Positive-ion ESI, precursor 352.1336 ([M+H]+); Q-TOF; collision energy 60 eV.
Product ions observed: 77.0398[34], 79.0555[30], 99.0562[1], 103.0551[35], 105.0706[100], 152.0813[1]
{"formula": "C16H21N3O4S", "smiles": "CCc1nnc(C2CN(S(=O)(=O)CCc3ccccc3)CCO2)o1"}
